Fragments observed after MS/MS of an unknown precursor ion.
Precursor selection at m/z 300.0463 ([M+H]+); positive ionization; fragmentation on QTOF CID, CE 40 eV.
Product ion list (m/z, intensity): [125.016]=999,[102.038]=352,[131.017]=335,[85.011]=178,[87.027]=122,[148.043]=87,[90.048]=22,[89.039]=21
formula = C13H14ClNO3S
smiles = O=C(Cc1cccc(Cl)c1)NC1(C(=O)O)CCSC1
